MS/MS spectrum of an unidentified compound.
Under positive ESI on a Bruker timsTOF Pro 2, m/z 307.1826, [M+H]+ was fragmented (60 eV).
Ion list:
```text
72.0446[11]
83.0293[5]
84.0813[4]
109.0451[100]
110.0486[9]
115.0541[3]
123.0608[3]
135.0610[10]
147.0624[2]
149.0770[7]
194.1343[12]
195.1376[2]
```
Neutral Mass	306.1744
Formula	C17H23FN2O2
Rdbe	7
Groups	amide; benzene ring; piperidine; aryl fluoride
Name	N-(3-{4-[(4-fluorophenyl)methyl]piperidin-1-yl}-3-oxopropyl)acetamide
Smiles	CC(=O)NCCC(=O)N1CCC(Cc2ccc(F)cc2)CC1
